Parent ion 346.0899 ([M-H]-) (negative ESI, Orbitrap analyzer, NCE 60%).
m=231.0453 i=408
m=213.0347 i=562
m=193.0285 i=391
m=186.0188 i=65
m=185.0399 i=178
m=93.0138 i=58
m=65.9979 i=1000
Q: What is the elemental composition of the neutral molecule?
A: C18H15F2NO4
Q: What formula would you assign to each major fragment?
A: 186.0188 C10H4NO3-; 65.9979 C3NO-
Q: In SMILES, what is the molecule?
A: CCOC(=O)C1=C(N)Oc2cc(O)ccc2C1c1ccc(F)cc1F
Q: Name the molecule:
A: ethyl 2-amino-4-(2,4-difluorophenyl)-7-hydroxy-4H-chromene-3-carboxylate
